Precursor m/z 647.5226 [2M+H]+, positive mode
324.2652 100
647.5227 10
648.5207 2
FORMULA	C18H33N3O2
INSTRUMENT	Bruker timsTOF Pro 2
COLLISION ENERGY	20 eV
CCS	273.0
